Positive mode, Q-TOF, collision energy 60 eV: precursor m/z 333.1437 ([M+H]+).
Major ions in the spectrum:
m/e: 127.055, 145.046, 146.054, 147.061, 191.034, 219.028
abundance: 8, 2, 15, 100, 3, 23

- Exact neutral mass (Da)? 332.1359
- Composition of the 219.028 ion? C12H8FOS+
- Elemental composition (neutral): C18H21FN2OS
- Calc. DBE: 9
- Chemical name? ({1-[5-(4-fluorophenyl)-4-methylthiophene-2-carbonyl]pyrrolidin-3-yl}methyl)(methyl)amine
- Structure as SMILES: CNCC1CCN(C(=O)c2cc(C)c(-c3ccc(F)cc3)s2)C1
